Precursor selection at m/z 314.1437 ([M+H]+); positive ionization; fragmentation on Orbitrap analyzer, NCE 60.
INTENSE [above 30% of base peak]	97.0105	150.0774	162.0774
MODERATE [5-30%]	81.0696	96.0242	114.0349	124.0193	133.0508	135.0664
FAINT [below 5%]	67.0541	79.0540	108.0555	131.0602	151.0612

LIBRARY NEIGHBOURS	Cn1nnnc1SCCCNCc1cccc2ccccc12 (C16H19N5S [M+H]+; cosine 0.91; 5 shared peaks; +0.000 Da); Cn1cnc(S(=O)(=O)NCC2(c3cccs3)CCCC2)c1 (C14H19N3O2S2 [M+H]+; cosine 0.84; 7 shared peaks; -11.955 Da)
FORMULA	C16H19N5S
SMILES	Cn1cnc2c(NCC3(c4ccsc4)CCCC3)ncnc21
